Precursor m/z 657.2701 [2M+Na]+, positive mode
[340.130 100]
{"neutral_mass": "317.1400", "formula": "C14H16FN7O", "instrument": "Bruker timsTOF Pro 2", "collision_energy": "40 eV", "ccs": "255.4"}
